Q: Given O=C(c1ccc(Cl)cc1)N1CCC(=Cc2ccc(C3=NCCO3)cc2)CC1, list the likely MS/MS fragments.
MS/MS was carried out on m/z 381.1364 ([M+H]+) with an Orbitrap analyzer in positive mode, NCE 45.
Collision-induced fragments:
strong (>30%): 138.9944 [C7H4ClO+] 183.0806 [C13H11O+] 226.1231 [C15H16NO+]
medium (5-30%): 155.0854 [C12H11+] 214.1230 [C14H16NO+]
weak (<5%): 72.0442 [C3H6NO+] 160.0756 [C10H10NO+] 212.1074 [C14H14NO+] 213.1151 381.1374 [C22H22ClN2O2+]
